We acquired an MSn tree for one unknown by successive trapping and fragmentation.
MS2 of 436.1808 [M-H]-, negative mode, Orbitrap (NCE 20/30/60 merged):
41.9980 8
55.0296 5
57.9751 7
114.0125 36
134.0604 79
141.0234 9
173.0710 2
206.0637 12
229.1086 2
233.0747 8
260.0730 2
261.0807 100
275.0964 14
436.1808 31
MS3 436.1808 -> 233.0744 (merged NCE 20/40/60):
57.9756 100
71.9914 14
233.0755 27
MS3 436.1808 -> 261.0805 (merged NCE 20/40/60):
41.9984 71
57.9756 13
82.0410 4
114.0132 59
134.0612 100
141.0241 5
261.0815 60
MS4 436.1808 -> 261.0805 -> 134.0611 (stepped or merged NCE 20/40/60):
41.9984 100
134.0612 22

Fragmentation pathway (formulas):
C23H26N5O2S- -(C11H13NO)-> C12H13N4OS- -(C4H5N3S)-> C8H8NO-
Formula	C23H27N5O2S
Smiles	CCc1cccc(C)c1NC(=O)CSc1nnc(CNC(=O)c2cccc(C)c2)n1C
